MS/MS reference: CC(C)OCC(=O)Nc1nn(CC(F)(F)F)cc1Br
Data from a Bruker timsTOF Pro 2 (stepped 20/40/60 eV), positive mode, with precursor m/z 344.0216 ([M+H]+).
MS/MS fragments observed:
96.056: 11
160.959: 9
165.051: 20
243.969: 67 = C5H6BrF3N3+
253.954: 15 = C6H4BrF3N3+
255.969: 26 = C6H6BrF3N3+
283.964: 52 = C7H6BrF3N3O+
301.975: 100 = C7H8BrF3N3O2+
CCS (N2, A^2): 234.0
